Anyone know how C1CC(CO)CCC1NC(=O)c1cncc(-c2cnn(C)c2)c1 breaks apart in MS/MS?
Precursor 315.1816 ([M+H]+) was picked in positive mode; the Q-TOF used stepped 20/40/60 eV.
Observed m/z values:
315.1835 ... 100 (C17H23N4O2+),
203.0939 ... 49 (C10H11N4O+),
160.0879 ... 16 (C9H10N3+),
158.0722 ... 11 (C9H8N3+),
188.0827 ... 9 (C10H10N3O+),
117.0582 ... 4,
119.0613 ... 4 (C7H7N2+),
118.0542 ... 3 (C7H6N2+),
133.0773 ... 2 (C8H9N2+)
